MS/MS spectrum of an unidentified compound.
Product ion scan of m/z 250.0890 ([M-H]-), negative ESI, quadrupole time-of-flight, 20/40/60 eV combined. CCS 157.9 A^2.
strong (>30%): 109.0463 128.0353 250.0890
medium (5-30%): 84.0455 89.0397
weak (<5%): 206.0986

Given [M-H]-, one obtains M = 250.0890 + 1.0073 = 251.0963 Da.
Mass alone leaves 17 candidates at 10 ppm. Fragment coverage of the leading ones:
C13H14FNO3 +2.0 ppm, 100%
C10H15F2NO4 -2.5 ppm, 95%
C11H16F3NS +2.9 ppm, 94%
C8H15ClFN5O +5.4 ppm, 94%
On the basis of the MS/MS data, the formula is C13H14FNO3 (+2.0 ppm; 7 rings and double bonds).
Peak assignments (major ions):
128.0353 C5H6NO3-, loss of C8H7F
109.0463 C7H6F-, loss of C6H7NO3
89.0397 C7H5-, loss of C6H8FNO3
84.0455 C4H6NO-, loss of C9H7FO2
Cleaved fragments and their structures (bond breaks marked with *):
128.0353 *NC(=O)C1CC1C(=O)O
109.0463 *Cc1cccc(F)c1
89.0397 *Cc1cccc(*)c1
84.0455 *NC(=O)C1CC1*
Best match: 2-{[2-(3-fluorophenyl)ethyl]carbamoyl}cyclopropane-1-carboxylic acid (C13H14FNO3), SMILES O=C(O)C1CC1C(=O)NCCc1cccc(F)c1
